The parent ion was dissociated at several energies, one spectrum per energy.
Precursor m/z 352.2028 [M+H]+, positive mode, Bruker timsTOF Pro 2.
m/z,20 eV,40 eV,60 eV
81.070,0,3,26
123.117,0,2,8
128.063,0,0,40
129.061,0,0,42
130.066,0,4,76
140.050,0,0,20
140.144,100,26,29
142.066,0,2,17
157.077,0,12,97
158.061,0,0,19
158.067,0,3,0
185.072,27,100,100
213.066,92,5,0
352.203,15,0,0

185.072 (C11H9N2O+) becomes the base peak at high energy, while 140.144 (C9H18N+) holds that role at low energy.
Assign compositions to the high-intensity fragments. 213.066 C12H9N2O2+, 185.072 C11H9N2O+, 157.077 C10H9N2+, 140.144 C9H18N+, 81.070 C6H9+
Which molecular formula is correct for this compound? C21H25N3O2
Structure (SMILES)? O=C(Cn1nc(-c2ccccc2)ccc1=O)N1CCCC2(CCCC2)C1
